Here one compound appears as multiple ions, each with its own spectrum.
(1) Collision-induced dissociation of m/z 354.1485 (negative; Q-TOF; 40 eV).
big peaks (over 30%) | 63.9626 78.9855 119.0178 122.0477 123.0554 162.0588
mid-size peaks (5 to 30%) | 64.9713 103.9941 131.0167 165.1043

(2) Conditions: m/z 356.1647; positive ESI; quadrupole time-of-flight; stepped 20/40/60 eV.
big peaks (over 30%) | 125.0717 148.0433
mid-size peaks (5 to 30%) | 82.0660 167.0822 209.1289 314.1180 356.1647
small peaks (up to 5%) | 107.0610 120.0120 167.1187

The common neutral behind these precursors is 355.1558 from 354.1485 as [M-H]-, 355.1574 from 356.1647 as [M+H]+.
What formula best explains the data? C16H25N3O4S. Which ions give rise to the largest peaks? from the [M-H]- precursor, 162.0588 C6H12NO2S-, 123.0554 C6H7N2O-, 119.0178 C4H7O2S-, 78.9855 CH3O2S-, 63.9626 O2S-. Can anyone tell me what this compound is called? 2-(4-methyl-1,1-dioxo-1lambda6-thiomorpholin-3-yl)-N-[5-methyl-2-(propan-2-yloxy)pyridin-3-yl]acetamide. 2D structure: c1(C)cnc(OC(C)C)c(NC(=O)CC2CS(=O)(=O)CCN2C)c1.
